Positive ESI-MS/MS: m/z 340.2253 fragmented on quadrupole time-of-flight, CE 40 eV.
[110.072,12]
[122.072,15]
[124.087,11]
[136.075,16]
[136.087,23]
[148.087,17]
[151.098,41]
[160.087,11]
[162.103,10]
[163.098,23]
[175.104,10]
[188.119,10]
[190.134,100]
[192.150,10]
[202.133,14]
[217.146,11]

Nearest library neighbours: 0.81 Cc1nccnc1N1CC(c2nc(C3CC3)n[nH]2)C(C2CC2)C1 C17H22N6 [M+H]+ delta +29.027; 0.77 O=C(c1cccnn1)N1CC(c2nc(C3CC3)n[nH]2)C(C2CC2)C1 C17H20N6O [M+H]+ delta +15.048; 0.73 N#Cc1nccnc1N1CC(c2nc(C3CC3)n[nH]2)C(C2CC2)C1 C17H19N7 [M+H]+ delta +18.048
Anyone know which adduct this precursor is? [M+H]+
Monoisotopic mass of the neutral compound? 339.2171
Elemental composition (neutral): C18H25N7
Calculate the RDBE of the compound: 10
Annotated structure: CCNc1nccnc1N1CC(c2nc(C3CC3)n[nH]2)C(C2CC2)C1
